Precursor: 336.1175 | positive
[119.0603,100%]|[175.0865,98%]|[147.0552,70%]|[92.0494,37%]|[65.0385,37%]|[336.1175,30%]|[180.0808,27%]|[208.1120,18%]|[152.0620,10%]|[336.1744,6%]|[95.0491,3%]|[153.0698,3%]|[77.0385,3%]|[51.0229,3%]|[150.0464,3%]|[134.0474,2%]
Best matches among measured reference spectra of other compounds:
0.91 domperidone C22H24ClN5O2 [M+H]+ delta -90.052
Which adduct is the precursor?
[M+H]+
Which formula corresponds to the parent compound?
C19H17N3OS
Do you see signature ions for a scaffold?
77.0385 = phenyl
Structure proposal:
O=c1[nH]c2ccccc2n1CCCSc1cccc2cccnc12
Instrument:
Orbitrap ID-X, MSn scans merged into one pseudo-MS2
Collision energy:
merged NCE 20/40/45/60
